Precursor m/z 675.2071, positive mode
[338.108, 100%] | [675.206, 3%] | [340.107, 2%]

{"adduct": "[2M+H]+", "formula": "C17H15N5OS", "fragments": "338.108 C17H16N5OS+", "instrument": "Bruker timsTOF Pro 2", "collision_energy": "20 eV", "ccs": "243.2"}
